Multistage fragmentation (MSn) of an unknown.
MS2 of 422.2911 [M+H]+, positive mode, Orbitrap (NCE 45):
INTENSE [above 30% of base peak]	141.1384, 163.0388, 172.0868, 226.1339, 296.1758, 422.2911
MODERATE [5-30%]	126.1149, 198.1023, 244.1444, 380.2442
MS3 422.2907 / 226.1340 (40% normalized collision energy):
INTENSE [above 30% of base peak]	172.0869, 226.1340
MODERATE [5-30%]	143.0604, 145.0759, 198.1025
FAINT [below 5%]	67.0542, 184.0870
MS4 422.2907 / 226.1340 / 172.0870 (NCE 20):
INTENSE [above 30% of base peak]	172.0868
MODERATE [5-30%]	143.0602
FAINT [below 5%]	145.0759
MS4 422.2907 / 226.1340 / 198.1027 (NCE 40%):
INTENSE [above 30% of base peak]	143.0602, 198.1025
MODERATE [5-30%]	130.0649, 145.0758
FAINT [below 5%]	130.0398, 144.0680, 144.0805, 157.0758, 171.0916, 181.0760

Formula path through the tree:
C25H36N5O+, minus C11H20N2O gives C14H16N3+, minus C4H6 gives C10H10N3+
C25H36N5O+, minus C11H20N2O gives C14H16N3+, minus C2H4 gives C12H12N3+
Question: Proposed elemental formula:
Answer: C25H35N5O
Question: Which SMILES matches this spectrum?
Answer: Cc1nnc(N2CCC(OCC#CCN3CCN(C(C)C)CC3)CC2)c2ccccc12
